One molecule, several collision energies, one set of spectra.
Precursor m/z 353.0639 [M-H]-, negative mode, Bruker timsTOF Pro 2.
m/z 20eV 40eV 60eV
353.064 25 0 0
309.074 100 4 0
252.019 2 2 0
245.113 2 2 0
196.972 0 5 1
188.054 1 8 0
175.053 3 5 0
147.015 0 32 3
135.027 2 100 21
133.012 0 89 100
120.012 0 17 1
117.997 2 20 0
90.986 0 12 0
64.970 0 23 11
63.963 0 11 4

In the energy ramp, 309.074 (C14H17N2O2S2-) starts as the base peak and 133.012 (C8H5S-) ends as it.
FRAGMENTS	309.074 C14H17N2O2S2-, 135.027 C8H7S-, 133.012 C8H5S-, 120.012 C3H6NO2S-, 117.997 C3H4NO2S-, 90.986 C2H3O2S-, 64.970 HO2S-, 63.963 O2S-
FORMULA	C15H18N2O4S2
SMILES	O=C(O)CN1CCCN(S(=O)(=O)c2csc3ccccc23)CC1
NAME	2-[4-(1-benzothiophene-3-sulfonyl)-1,4-diazepan-1-yl]acetic acid
